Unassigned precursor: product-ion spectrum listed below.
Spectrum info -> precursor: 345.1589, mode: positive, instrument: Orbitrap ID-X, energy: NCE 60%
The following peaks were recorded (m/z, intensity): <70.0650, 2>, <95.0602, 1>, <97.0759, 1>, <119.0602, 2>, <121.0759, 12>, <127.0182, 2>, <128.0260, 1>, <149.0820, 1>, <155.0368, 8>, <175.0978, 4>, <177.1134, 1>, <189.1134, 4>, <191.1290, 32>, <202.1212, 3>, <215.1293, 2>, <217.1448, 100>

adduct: [M+H]+
precursor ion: C17H22ClN6+
formula: C17H21ClN6
rdbe: 10
name: 4-[4-(3-CHLOROPYRIDIN-4-YL)PIPERAZIN-1-YL]-6-(PYRROLIDIN-1-YL)PYRIMIDINE
smiles: Clc1cnccc1N1CCN(c2cc(N3CCCC3)ncn2)CC1
